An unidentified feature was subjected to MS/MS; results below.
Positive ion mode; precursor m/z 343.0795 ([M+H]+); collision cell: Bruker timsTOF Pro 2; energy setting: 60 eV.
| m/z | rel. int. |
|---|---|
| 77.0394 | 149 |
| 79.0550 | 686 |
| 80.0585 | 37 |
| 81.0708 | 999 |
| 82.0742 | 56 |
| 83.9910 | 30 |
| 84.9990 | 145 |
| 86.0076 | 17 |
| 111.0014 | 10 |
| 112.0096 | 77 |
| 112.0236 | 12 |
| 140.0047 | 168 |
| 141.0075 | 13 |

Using [M+H]+, the arithmetic 343.0795 - 1.0073 gives 342.0722 Da for M.
109 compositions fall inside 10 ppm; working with C14H18N2O4S2 (+4.2 ppm; RDBE 7).
Product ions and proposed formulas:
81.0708 C6H9+, loss of C8H10N2O4S2
79.0550 C6H7+, loss of C8H12N2O4S2
77.0394 C6H5+, loss of C8H14N2O4S2
Conclusion: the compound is COC1CCCC(c2nc(-c3ccsc3S(C)(=O)=O)no2)C1, formula C14H18N2O4S2.
